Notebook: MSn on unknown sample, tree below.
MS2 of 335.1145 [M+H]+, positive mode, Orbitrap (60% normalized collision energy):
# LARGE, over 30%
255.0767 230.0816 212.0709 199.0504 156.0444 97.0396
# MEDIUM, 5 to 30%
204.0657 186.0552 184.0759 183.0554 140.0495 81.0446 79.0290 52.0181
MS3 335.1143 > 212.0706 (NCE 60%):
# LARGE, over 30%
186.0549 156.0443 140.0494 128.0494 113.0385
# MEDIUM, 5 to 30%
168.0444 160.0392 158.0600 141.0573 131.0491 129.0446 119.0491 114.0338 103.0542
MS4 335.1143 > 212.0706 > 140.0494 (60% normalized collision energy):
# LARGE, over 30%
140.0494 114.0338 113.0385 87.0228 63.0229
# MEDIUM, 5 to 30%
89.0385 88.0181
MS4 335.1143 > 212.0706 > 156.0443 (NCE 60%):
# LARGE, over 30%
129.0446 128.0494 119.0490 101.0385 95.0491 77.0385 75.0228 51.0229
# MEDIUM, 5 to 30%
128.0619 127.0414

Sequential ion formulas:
C18H15N4O3+ -(C5H5N3O)-> C13H10NO2+ -(C3H4O2)-> C10H6N+
C18H15N4O3+ -(C5H5N3O)-> C13H10NO2+ -(C3H4O)-> C10H6NO+
Q: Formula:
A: C18H14N4O3
Q: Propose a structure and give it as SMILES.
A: O=C(Nc1cccc(-c2ccc3c(c2)OCCO3)n1)c1cnccn1
